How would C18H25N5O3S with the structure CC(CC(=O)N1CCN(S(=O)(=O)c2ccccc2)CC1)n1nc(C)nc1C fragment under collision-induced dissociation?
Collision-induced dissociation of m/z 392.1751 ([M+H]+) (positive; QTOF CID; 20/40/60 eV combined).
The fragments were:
392.176	100
295.112	17
253.065	17
227.086	51
141.001	16
98.072	28
85.076	15
77.039	27
CCS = 182.2
